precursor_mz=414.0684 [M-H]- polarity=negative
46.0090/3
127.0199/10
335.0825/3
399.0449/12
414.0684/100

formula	C18H17N5O3S2
smiles	CCc1nnc2sc(-c3ccc(OC)c(NS(=O)(=O)c4ccccc4)c3)nn12
instrument	Orbitrap ID-X
collision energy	NCE 20%
